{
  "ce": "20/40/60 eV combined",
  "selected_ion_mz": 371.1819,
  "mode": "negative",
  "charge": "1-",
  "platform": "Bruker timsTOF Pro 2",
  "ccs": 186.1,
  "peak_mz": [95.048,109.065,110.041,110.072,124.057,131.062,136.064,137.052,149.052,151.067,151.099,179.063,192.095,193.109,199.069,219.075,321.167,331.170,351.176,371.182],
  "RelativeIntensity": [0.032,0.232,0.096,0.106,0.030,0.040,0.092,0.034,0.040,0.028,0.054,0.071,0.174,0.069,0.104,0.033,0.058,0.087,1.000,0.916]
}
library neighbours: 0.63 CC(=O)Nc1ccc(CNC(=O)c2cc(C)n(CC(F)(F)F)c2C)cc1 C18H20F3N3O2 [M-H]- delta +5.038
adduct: [M-H]-
neutral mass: 372.1885
formula: C16H23F3N6O
fragments: 351.176 C16H21F2N6O-, 331.170 C16H20FN6O-, 199.069 C9H9F2N2O-, 193.109 C9H13N4O-, 179.063 C9H8FN2O-, 151.099 C7H11N4-, 131.062 C8H7N2-, 110.072 C5H8N3-
neutral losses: FH (hydrogen fluoride) to 351.176
rdbe: 7
smiles: CCc1nc(CN2CCOCC2c2c(C)nn(CC(F)(F)F)c2C)n[nH]1
